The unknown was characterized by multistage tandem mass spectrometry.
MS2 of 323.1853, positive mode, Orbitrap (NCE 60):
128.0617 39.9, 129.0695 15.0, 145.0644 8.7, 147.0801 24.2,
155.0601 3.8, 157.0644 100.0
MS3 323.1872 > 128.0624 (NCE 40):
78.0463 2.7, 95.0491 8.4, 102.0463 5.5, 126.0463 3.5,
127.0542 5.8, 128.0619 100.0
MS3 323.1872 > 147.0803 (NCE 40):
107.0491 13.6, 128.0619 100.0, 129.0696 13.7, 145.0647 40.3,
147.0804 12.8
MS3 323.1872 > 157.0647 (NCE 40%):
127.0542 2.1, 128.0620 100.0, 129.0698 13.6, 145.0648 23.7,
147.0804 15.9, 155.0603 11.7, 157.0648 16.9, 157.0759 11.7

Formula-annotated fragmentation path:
C19H23N4O+ -(C9H15N4O)-> C10H8+
C19H23N4O+ -(C8H14N4)-> C11H9O+
{"adduct": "[M+H]+", "formula": "C19H22N4O", "smiles": "O=C(c1ccc2c(c1)CCC=C2)N1CCC(c2nncn2C)CC1"}
